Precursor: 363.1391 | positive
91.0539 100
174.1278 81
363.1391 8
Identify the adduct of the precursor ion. [M+H]+
Neutral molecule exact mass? 362.1317
Formula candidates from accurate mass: C20H24Cl2N2 (+0.5 ppm), C10H27ClN6O2S2 (-2.0 ppm), C14H28ClFO5S (-3.3 ppm), C10H19ClN10O3 (-3.3 ppm), C8H18ClF3N10O (+3.5 ppm); 50 CHNOPSFCl formulas within 5 ppm
What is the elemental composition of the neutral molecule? C20H24Cl2N2
Assign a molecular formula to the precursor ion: C20H25Cl2N2+
For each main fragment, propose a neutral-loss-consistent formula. 174.1278 C12H16N+; 91.0539 C7H7+
Which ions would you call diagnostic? 91.0539 = benzyl/tropylium
Substructures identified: secondary amine, tertiary amine, benzene ring, piperidine, aryl chloride
Chemical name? NAE-IN-M22
Annotation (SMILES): c1(Cl)cc(Cl)ccc1CCNC1CCN(Cc2ccccc2)CC1
Instrument: Orbitrap ID-X
Collision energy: NCE 20/30/60 merged
